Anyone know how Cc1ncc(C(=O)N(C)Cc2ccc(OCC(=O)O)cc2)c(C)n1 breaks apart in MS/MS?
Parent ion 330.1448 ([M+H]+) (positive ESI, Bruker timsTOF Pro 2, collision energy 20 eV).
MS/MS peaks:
107.049 11 C7H7O+
165.055 100 C9H9O3+
166.098 26 C8H12N3O+
330.146 92 C17H20N3O4+
CCS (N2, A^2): 139.3
